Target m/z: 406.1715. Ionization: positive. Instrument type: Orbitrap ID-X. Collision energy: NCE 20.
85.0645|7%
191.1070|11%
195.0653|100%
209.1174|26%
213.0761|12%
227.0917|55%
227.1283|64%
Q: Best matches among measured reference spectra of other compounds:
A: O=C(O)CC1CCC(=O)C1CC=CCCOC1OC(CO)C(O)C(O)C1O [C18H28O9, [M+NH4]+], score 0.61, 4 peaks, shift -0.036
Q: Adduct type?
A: [M+NH4]+
Q: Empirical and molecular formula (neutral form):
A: C17H24O10
Q: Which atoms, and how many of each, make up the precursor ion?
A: C17H28NO10+
Q: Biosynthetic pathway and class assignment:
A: Terpenoids; Monoterpenoids; Iridoids monoterpenoids
Q: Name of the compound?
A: Verbenalin
Q: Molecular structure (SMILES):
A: C(O)C1OC(OC2OC=C(C(=O)OC)C3C(=O)CC(C)C23)C(O)C(O)C1O
Q: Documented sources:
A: Verbena officinalis, Verbena hastata and 11 more
